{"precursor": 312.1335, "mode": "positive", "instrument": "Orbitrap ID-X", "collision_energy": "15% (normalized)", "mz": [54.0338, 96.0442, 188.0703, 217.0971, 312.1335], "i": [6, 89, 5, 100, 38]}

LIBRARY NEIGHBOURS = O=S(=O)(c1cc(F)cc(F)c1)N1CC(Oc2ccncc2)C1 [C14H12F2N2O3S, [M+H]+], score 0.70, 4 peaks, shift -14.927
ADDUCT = [M+H]+
CANDIDATE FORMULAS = C13H21F3NO2P (+0.1 ppm), C11H18N7O2P (+0.8 ppm), C12H17F4N3O2 (+1.7 ppm), C17H17N3O3 (-2.5 ppm); 18 CHNOPSFCl formulas within 5 ppm
FORMULA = C17H17N3O3
RDBE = 11
